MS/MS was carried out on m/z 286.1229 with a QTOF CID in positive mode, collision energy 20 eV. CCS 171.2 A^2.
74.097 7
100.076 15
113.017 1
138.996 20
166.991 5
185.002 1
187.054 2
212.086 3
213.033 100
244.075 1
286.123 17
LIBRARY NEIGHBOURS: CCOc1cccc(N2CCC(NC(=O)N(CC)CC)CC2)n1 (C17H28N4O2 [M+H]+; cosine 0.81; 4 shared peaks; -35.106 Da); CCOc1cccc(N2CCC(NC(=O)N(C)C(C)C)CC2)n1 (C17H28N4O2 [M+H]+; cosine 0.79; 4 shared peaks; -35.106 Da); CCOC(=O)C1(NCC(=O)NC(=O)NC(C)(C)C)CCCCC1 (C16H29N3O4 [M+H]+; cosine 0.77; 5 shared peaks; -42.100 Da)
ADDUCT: [M+H]+
CANDIDATE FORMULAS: C12H16F5NO (+1.5 ppm), C12H19N3O3S (+3.2 ppm), C7H20ClN7OS (+6.2 ppm); 29 CHNOPSFCl formulas within 10 ppm
FORMULA: C12H19N3O3S
FRAGMENTS: 213.033 C8H9N2O3S+; 166.991 C6H3N2O2S+; 138.996 C5H3N2OS+; 100.076 C5H10NO+; 74.097 C4H12N+
SMILES: CC(C)N(C)C(=O)Nc1nc(CC(=O)OCC)cs1
